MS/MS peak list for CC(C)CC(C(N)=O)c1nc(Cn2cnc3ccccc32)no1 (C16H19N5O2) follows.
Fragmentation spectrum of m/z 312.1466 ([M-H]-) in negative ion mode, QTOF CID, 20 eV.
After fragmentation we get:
over 30%	127.088 / 138.031 [C5H4N3O2-] / 312.146 [C16H18N5O2-]
5 to 30%	82.065 [C5H8N-] / 117.046 [C7H5N2-] / 155.082 / 156.056 / 181.086 [C8H11N3O2-]
up to 5%	151.088 [C8H11N2O-]
Ion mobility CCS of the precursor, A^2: 179.7
